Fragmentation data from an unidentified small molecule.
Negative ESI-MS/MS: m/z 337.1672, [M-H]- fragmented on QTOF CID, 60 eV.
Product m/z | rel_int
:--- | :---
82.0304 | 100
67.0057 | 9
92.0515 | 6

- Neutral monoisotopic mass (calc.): 338.1743
- What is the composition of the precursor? C19H21N4O2-
- Which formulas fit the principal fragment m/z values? 82.0304 C4H4NO-, 67.0057 C3HNO-
- Any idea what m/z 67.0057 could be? C3HNO-
- To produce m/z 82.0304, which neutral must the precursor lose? C15H17N3O
- Suggest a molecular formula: C19H22N4O2
- How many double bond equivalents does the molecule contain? 11
- List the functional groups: amide, benzene ring, pyrazole
- Proposed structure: Cc1cc(C(=O)Nc2c(C)c(C(C)(C)C)nn2-c2ccccc2)no1
